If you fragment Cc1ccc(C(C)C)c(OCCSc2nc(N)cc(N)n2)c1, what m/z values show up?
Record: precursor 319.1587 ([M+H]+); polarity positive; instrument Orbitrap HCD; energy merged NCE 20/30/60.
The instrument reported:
m/z	intensité
44.0495	43
67.0290	147
84.0556	56
86.0058	32
93.0447	31
103.0324	290
109.0509	23
126.0121	39
142.0309	23
152.0278	42
169.0544	999
319.1590	402
